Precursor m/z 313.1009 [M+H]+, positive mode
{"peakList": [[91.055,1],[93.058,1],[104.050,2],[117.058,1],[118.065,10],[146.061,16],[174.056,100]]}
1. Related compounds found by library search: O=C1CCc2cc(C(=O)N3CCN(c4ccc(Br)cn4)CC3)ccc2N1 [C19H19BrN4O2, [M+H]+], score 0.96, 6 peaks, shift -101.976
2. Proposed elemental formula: C17H16N2O2S
3. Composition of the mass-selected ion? C17H17N2O2S+
4. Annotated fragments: 174.056 C10H8NO2+, 146.061 C9H8NO+, 118.065 C8H8N+
5. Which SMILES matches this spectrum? CSc1cccc(NC(=O)c2ccc3c(c2)CCC(=O)N3)c1
6. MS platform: Bruker timsTOF Pro 2
7. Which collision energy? 40 eV
8. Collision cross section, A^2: 180.5
